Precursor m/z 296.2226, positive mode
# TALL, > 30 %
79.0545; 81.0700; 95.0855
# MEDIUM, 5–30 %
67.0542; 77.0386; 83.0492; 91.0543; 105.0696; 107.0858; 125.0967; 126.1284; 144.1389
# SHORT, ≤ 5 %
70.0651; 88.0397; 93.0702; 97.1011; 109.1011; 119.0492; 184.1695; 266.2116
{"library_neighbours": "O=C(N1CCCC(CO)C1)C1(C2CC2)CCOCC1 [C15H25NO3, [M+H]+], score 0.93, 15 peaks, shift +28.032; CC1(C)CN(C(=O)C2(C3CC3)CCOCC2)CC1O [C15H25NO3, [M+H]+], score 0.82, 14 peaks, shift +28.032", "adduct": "[M+H]+", "formula": "C17H29NO3", "fragments": "144.1389 C8H18NO+; 126.1284 C8H16N+; 95.0855 C7H11+; 81.0700 C6H9+; 79.0545 C6H7+", "smiles": "CCC1(CO)CCCN(C(=O)C2(C3CC3)CCOCC2)C1", "instrument": "Bruker timsTOF Pro 2", "collision_energy": "40 eV", "ccs": "166.4"}
